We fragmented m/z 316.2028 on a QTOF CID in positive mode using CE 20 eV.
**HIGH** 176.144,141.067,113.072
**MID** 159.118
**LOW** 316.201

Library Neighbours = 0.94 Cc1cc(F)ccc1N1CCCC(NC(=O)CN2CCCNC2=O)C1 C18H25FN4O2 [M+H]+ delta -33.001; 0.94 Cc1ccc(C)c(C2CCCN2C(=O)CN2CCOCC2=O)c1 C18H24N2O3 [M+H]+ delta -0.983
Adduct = [M+H]+
Candidate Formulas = C9H27FN7O2P (+2.3 ppm), C18H25N3O2 (+2.7 ppm), C8H23F2N9O2 (+4.0 ppm), C15H29N3O2S (-8.0 ppm), C15H26F5N (-9.6 ppm); 18 CHNOPSFCl formulas within 10 ppm
Formula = C18H25N3O2
Smiles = c1(C)ccc2c(c1)CN(C(=O)CN1CCCNC1=O)C(C)(C)C2
